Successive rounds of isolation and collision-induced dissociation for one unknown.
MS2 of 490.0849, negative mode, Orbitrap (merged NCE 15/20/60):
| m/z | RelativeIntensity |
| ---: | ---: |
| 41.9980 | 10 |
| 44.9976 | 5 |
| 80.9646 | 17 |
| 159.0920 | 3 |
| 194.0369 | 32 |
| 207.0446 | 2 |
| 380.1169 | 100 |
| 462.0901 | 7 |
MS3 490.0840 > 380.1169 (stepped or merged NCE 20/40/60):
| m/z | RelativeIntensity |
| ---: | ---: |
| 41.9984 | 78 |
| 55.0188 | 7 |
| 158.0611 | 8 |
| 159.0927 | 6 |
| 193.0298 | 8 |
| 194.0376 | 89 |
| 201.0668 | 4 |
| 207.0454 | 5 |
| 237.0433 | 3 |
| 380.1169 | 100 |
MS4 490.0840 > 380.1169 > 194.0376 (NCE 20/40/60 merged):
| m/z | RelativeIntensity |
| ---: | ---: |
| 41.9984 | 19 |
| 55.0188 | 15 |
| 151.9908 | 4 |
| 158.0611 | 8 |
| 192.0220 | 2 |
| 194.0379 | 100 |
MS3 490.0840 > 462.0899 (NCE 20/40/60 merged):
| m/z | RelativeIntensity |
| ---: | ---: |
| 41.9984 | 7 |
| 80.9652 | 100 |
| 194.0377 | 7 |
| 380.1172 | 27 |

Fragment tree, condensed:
C22H21ClN3O6S- -(CH2O4S)-> C21H19ClN3O2- -(C11H10N2O)-> C10H9ClNO-
C22H21ClN3O6S- -(CO)-> C21H21ClN3O5S-
Q: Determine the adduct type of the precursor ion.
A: [M+HCOO]-
Q: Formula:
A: C21H20ClN3O4S
Q: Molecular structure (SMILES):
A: CC1CS(=O)(=O)N(c2ccc(C(=O)NCCc3c[nH]c4ccccc34)c(Cl)c2)C1=O
